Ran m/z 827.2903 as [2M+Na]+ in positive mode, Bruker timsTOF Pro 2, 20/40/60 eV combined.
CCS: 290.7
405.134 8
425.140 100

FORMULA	C20H20F2N4O3
PRECURSOR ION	C40H40F4N8NaO6+
RDBE	12
